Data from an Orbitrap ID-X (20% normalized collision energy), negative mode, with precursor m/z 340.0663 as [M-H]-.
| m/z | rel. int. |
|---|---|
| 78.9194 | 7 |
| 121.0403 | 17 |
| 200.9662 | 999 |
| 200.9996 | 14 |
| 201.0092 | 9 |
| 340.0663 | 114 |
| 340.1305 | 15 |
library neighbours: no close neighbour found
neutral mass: 341.0739
formula: C14H20BrN3O2
fragments: 200.9662 C6H6BrN2O-
smiles: CC(C)C1(CNC(=O)Nc2cc(=O)n(C)cc2Br)CC1
